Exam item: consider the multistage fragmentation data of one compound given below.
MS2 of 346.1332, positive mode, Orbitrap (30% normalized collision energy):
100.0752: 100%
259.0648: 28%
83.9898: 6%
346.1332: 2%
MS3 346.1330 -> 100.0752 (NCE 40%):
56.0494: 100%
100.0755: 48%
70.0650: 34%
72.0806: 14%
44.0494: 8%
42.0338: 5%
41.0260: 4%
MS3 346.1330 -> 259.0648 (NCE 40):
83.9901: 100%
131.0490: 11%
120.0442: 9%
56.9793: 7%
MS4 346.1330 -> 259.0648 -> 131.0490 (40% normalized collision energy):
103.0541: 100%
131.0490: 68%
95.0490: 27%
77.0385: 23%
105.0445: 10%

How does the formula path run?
C16H20N5O2S+ -(C11H10N4OS)-> C5H10NO+
C16H20N5O2S+ -(C4H9NO)-> C12H11N4OS+
ADDUCT	[M+H]+
FORMULA	C16H19N5O2S
SMILES	CCOc1ccccc1-c1nn2c(CN3CCOCC3)nnc2s1
